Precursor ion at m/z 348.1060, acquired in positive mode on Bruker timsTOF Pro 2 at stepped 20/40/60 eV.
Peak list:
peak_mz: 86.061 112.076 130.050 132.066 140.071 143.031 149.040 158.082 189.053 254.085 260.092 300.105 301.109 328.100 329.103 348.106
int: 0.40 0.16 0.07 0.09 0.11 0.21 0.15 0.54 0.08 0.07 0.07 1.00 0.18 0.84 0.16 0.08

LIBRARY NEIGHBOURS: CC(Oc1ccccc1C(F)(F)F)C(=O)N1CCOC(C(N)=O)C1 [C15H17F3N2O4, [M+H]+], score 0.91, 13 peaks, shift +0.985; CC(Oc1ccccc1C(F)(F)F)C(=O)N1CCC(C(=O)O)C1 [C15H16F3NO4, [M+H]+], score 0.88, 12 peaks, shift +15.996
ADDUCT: [M+H]+
FORMULA: C15H16F3NO5
NEUTRAL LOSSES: FH (hydrogen fluoride) to 328.100
SMILES: CC(Oc1ccccc1C(F)(F)F)C(=O)N1CCOC(C(=O)O)C1
